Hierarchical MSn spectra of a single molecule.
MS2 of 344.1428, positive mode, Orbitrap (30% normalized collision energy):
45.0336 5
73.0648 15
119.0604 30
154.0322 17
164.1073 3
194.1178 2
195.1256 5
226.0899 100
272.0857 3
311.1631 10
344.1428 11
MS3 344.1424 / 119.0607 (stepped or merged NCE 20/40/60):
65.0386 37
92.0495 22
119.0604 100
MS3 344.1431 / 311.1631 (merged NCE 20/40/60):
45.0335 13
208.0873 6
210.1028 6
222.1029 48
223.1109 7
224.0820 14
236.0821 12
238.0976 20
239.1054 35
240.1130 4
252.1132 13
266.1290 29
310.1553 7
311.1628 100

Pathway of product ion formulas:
C18H22N3O2S+, minus C11H15NO2S gives C7H7N2+
C18H22N3O2S+, minus HS gives C18H21N3O2+
adduct	[M+H]+
formula	C18H21N3O2S
class	Organoheterocyclic compounds > Benzimidazoles
smiles	COCCCOc1ccnc(CSc2nc3ccccc3[nH]2)c1C
